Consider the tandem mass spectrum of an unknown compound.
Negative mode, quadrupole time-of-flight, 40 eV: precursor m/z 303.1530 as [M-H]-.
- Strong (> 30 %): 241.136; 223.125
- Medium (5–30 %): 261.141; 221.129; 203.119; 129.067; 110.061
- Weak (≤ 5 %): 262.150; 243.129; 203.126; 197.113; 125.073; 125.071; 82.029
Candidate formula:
C14H22F2N2O3
Which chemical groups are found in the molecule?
amide; alcohol; pyrrolidine
Resolved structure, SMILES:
CC(=O)N1CC(O)CC1C(=O)NCC1CCC(F)(F)CC1
